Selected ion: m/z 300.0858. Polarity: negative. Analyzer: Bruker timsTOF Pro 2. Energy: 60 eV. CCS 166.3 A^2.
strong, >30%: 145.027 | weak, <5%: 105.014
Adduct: [M-H]-
Possible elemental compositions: C14H14F3NO3 (+1.7 ppm), C9H17F2N3O4S (+7.6 ppm), C10H21Cl2N3O3 (-9.7 ppm); 45 CHNOPSFCl formulas within 10 ppm
Candidate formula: C14H14F3NO3
MS2 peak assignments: 145.027 C7H4F3-
Can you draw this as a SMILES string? O=C(O)C1CCCN(C(=O)c2ccc(C(F)(F)F)cc2)C1
